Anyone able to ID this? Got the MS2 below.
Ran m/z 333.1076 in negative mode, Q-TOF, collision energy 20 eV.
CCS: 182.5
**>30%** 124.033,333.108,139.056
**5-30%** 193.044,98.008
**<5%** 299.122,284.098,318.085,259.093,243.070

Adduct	[M-H]-
Formula	C17H19FN2O2S
Smiles	COc1ccc(CC(=O)NC(c2nc(C)cs2)C2CC2)cc1F
